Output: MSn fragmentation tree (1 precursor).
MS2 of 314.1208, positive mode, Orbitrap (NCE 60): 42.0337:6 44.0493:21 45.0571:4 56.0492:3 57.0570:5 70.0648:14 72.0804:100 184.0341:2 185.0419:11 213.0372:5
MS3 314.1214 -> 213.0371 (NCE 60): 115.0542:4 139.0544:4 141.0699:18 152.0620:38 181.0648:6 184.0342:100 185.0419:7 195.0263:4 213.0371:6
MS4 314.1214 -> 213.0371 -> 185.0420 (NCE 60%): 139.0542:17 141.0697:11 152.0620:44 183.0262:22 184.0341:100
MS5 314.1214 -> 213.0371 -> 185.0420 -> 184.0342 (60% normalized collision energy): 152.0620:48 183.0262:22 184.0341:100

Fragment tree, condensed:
C18H20NO2S+ -(C5H11NO)-> C13H9OS+ -(CO)-> C12H9S+ -(H)-> C12H8S+
Precursor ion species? [M+H]+
What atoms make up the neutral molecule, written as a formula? C18H19NO2S
Output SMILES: CN(C)CCOc1ccc2c(c1)Sc1ccccc1CC2=O
